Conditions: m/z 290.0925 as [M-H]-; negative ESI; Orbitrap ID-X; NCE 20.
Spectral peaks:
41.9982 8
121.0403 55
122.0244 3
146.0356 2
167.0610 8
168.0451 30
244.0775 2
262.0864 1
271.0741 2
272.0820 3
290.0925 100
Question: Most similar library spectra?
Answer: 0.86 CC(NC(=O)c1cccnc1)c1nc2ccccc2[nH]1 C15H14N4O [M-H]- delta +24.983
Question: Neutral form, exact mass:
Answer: 291.1008
Question: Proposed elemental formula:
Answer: C17H13N3O2
Question: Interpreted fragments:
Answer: 272.0820 C17H10N3O-; 168.0451 C11H6NO-; 167.0610 C11H7N2-; 121.0403 C6H5N2O-; 41.9982 CNO-
Question: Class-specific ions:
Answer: 41.9982 = cyanate
Question: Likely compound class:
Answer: Naphthalenes / Naphthols and derivatives
Question: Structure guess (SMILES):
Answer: Oc1ccc2ccccc2c1C=NNC(=O)c1ccncc1
